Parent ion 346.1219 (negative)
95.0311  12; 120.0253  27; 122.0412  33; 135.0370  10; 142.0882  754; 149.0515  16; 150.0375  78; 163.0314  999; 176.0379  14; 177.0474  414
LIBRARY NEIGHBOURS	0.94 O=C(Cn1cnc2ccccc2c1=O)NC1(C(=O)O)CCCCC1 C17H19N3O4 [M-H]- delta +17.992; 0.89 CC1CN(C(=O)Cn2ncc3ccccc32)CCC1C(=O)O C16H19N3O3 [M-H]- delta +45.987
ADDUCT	[M-H]-
NEUTRAL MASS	347.1281
CANDIDATE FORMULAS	C17H18FN3O4 (+3.0 ppm), C12H18F5N3O3 (+6.8 ppm), C12H27ClFN3OS2 (+6.8 ppm), C17H21ClF3NO (+8.1 ppm), C8H17F4N9S (+8.1 ppm); 72 CHNOPSFCl formulas within 10 ppm
FORMULA	C17H18FN3O4
FRAGMENTS	177.0474 C9H6FN2O-, 163.0314 C8H4FN2O-, 142.0882 C7H12NO2-
RDBE	10
SMILES	O=C(Cn1cnc2ccc(F)cc2c1=O)NC1(C(=O)O)CCCCC1
INSTRUMENT	Bruker timsTOF Pro 2
COLLISION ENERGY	40 eV
CCS	185.4
